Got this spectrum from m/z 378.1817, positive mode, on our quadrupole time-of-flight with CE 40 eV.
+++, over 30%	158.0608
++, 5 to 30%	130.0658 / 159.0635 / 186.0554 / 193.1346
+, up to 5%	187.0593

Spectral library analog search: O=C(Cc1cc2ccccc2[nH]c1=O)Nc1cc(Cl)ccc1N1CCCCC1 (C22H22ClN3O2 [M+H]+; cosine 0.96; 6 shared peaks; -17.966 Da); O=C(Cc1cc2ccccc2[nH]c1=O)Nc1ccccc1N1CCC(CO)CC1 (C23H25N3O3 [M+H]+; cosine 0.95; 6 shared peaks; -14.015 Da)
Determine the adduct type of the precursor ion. [M+H]+
Formula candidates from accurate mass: C22H23N3O3 (+1.3 ppm), C14H27N5O5S (+3.0 ppm), C20H28NO4P (-3.1 ppm), C11H25F2N5O7 (+5.9 ppm), C19H33Cl2NS (+8.9 ppm); 74 CHNOPSFCl formulas within 10 ppm
Which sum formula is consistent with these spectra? C22H23N3O3
Which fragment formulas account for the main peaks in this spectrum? 193.1346 C11H17N2O+, 186.0554 C11H8NO2+, 158.0608 C10H8NO+, 130.0658 C9H8N+
Annotated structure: c1ccc(NC(=O)Cc2cc3ccccc3[nH]c2=O)c(C)c1N1CCOCC1
